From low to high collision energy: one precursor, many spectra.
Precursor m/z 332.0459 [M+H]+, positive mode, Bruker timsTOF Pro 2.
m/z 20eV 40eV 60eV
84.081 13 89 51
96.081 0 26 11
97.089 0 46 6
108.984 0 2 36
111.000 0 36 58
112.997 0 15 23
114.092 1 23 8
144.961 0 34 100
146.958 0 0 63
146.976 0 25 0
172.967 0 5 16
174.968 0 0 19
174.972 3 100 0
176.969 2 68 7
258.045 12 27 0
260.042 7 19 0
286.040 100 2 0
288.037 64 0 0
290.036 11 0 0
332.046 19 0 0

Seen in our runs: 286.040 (C13H14Cl2NO2+) tops the low-energy scan, 144.961 (C6H3Cl2+) tops the high-energy scan.
Give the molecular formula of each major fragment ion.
286.040 C13H14Cl2NO2+, 258.045 C12H14Cl2NO+, 174.972 C7H5Cl2O+, 146.976 C6H5Cl2+, 144.961 C6H3Cl2+, 114.092 C6H12NO+, 111.000 C6H4Cl+, 108.984 C6H2Cl+
Neutral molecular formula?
C14H15Cl2NO4
Give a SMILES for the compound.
c1c(Cl)cc(OCC(=O)N2CCCCC2C(=O)O)cc1Cl
